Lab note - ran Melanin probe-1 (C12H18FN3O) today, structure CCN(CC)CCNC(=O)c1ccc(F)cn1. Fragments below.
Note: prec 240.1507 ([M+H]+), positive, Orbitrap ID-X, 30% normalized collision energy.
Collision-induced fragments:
74.0963 4
100.1120 2
123.0354 3
142.0300 12
167.0618 100
240.1516 3
